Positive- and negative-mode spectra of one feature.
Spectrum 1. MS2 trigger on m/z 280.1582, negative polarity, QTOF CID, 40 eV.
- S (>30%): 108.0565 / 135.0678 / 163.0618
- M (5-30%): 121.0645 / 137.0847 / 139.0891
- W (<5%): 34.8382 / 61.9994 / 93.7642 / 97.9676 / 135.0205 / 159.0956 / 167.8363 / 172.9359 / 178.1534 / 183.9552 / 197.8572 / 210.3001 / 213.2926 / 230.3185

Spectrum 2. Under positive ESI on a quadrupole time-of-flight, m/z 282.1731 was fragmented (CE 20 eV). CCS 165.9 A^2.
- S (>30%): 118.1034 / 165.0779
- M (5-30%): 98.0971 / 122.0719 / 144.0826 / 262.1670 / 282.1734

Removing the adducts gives 281.1655 from 280.1582 as [M-H]-, 281.1658 from 282.1731 as [M+H]+.
MolecularFormula: C13H20FN5O
Annotated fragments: from the [M+H]+ precursor, 262.1670 C13H20N5O+, 165.0779 C7H9N4O+, 144.0826 C7H11FNO+, 118.1034 C6H13FN+, 98.0971 C6H12N+
Title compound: N-[(3-cyclopropyl-1H-1,2,4-triazol-5-yl)methyl]-3-fluoro-3-methylpiperidine-1-carboxamide
What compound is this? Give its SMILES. CC1(F)CCCN(C(=O)NCc2nc(C3CC3)n[nH]2)C1
